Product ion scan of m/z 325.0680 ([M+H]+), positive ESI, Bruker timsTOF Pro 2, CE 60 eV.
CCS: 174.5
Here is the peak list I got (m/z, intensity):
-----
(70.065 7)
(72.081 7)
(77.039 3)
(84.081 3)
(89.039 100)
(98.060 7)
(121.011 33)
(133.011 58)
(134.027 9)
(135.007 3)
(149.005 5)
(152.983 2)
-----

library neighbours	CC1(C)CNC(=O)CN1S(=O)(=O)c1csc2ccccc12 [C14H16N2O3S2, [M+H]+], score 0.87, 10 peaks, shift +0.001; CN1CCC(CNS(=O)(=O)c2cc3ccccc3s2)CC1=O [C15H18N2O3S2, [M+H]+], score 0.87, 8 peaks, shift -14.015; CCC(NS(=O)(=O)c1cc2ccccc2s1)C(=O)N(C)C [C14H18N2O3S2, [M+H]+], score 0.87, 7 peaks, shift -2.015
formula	C14H16N2O3S2
diagnostic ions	77.039 = phenyl; 70.065 = pyrrolinium (proline/pyrrolidine immonium)
smiles	O=C(CNS(=O)(=O)c1cc2ccccc2s1)N1CCCC1
